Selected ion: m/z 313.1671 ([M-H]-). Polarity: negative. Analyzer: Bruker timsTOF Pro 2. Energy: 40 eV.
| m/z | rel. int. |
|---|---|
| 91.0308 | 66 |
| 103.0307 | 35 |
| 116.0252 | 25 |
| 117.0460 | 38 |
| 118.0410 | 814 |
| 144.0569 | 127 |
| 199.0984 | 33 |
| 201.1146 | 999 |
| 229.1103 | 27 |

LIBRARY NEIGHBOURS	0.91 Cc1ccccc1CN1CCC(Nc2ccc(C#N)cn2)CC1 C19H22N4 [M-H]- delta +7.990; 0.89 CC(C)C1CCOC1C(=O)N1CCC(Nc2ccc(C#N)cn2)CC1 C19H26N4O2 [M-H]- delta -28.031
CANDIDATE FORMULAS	C17H22N4O2 (+0.3 ppm), C9H24ClFN8O (-0.6 ppm), C12H23ClN8 (+3.0 ppm), C14H28F2O3S (+5.3 ppm), C17H27FO2S (+8.9 ppm); 29 CHNOPSFCl formulas within 10 ppm
FORMULA	C17H22N4O2
FRAGMENTS	201.1146 C11H13N4-; 144.0569 C8H6N3-; 118.0410 C6H4N3-
SMILES	c1cc(C#N)cnc1NC1CCN(C(=O)C(C)(O)C2CC2)CC1
